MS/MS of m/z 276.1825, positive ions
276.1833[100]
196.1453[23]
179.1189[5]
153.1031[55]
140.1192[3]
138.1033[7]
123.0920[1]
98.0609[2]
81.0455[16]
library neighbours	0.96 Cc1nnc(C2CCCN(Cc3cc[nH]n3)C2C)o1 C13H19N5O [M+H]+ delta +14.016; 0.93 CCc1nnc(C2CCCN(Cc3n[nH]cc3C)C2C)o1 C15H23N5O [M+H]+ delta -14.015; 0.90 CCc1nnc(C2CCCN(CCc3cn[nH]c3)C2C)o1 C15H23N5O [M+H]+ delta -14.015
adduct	[M+H]+
formula	C14H21N5O
smiles	CCc1nnc(C2CCCN(Cc3ccn[nH]3)C2C)o1
instrument	Bruker timsTOF Pro 2
collision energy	stepped 20/40/60 eV
ccs	164.2
